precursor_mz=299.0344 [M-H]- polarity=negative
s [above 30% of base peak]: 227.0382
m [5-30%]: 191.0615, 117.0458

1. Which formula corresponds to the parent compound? C14H9ClN4O2
2. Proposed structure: O=C(O)c1nnn(-c2ccc(Cl)cc2)c1-c1ccncc1
3. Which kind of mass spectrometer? Orbitrap ID-X
4. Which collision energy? merged NCE 20/30/60
